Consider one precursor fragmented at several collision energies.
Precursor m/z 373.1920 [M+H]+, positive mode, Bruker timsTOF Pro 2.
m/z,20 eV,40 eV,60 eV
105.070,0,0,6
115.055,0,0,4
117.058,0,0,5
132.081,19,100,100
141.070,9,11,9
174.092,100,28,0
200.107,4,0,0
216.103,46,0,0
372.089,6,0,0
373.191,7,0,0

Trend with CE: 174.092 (C11H12NO+) dominant early, 132.081 (C9H10N+) dominant late.
1. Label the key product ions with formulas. 216.103 C13H14NO2+; 174.092 C11H12NO+; 141.070 C11H9+; 132.081 C9H10N+
2. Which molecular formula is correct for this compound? C24H24N2O2
3. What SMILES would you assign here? CC(=O)N1CCc2ccccc2C1CC(=O)NCc1ccc2ccccc2c1
